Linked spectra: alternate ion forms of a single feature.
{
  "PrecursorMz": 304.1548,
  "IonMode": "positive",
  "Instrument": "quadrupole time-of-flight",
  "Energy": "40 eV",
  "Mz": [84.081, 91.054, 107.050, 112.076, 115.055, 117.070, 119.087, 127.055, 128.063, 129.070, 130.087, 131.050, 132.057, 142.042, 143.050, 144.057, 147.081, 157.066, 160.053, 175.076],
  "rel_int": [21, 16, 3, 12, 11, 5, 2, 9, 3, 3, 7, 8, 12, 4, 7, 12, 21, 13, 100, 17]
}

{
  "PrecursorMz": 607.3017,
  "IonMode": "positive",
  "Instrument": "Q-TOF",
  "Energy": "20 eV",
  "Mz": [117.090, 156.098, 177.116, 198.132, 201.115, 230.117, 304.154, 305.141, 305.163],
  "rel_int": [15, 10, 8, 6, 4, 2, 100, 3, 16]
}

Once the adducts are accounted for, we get 303.1475 from 304.1548 as [M+H]+, 303.1472 from 607.3017 as [2M+H]+.
Formula	C17H21NO4
Fragments	from the [2M+H]+ precursor, 304.154 C17H22NO4+; 201.115 C13H15NO+; 177.116 C11H15NO+; 117.090 C6H13O2+
Smiles	COc1cccc(C2CC2C(=O)N2CCC(C)(C(=O)O)C2)c1
